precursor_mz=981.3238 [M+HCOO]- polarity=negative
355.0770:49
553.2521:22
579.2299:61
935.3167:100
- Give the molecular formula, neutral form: C48H54Cl2N10O2S2
- Assign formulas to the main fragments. 935.3167 C48H53Cl2N10O2S2-; 553.2521 C29H38ClN6OS-
- Elucidated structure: Cc1sc2c(c1C)C(c1ccc(Cl)cc1)=NC(CC(=O)NCCCCCCCCCCNC(=O)CC1N=C(c3ccc(Cl)cc3)c3c(sc(C)c3C)-n3c(C)nnc31)c1nnc(C)n1-2
- Instrument: Orbitrap ID-X
- Energy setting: 20% (normalized)
